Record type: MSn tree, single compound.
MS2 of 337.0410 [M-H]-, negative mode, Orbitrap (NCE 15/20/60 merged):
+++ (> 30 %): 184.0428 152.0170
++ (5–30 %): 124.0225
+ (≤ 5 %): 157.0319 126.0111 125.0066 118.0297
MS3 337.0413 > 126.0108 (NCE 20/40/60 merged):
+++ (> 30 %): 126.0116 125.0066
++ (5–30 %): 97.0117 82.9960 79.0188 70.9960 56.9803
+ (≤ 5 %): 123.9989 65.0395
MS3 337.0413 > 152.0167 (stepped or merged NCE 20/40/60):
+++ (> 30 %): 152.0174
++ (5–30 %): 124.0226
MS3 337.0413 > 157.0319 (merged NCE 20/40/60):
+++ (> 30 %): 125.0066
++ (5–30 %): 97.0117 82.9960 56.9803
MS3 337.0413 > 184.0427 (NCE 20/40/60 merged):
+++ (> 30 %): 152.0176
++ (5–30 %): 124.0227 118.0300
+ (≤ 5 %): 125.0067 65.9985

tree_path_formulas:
C15H14ClN2O3S- -(C9H9NO3S)-> C6H5ClN-
C15H14ClN2O3S- -(C8H8ClNO2)-> C7H6NOS-
C15H14ClN2O3S- -(C8H5ClN2O)-> C7H9O2S-
C15H14ClN2O3S- -(C7H4ClNO)-> C8H10NO2S-
Formula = C15H15ClN2O3S
Smiles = COC(=O)c1c(NC(=O)Nc2cccc(Cl)c2)sc(C)c1C
Name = methyl 2-{[(3-chloroanilino)carbonyl]amino}-4,5-dimethyl-3-thiophenecarboxylate
